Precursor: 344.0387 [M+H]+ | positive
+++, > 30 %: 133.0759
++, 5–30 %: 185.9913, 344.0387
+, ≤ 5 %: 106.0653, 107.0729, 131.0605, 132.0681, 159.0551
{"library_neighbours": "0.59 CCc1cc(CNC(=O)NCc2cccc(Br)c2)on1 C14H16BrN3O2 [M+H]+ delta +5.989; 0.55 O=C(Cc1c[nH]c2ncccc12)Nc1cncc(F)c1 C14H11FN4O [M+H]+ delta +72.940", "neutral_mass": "343.0320", "formula": "C16H14BrN3O", "precursor_ion": "C16H15BrN3O+", "smiles": "c12ccccc1[nH]cc2NC(=O)Nc1ccc(Br)cc1C", "instrument": "Orbitrap ID-X", "collision_energy": "NCE 20"}
